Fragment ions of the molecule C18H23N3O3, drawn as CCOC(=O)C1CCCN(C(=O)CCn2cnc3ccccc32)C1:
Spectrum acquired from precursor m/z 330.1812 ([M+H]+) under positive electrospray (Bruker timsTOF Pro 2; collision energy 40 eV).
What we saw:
(84.0813,32)
(110.0602,2)
(112.0762,6)
(112.1125,13)
(124.0758,2)
(128.0713,52)
(138.0916,3)
(156.1025,45)
(173.0719,3)
(184.0977,19)
(184.1338,4)
(212.1287,100)
(330.1812,2)
Collision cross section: 175.5
